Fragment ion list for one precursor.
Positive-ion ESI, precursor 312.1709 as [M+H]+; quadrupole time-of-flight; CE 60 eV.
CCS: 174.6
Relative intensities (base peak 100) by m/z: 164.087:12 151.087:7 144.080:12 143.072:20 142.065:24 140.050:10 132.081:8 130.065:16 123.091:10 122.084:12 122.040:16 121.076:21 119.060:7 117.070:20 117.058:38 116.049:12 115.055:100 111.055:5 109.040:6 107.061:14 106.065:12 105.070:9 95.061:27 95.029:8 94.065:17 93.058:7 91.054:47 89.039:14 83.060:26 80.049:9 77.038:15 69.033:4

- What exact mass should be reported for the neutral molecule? 311.1634
- Any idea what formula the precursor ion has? C18H22N3O2+
- Exercise: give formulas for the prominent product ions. 117.058 C8H7N+, 115.055 C9H7+, 95.061 C5H7N2+, 91.054 C7H7+, 83.060 C4H7N2+
- Deduce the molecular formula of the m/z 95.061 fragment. C5H7N2+
- Which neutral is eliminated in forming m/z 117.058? C10H15N2O2
- Peaks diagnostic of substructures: 91.054 = benzyl/tropylium, 77.038 = phenyl
- Which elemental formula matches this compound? C18H21N3O2
- How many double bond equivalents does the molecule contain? 10
- Structural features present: amide; benzene ring; pyrazole
- Enter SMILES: Cn1nccc1C1OCCC1C(=O)NCC1Cc2ccccc21
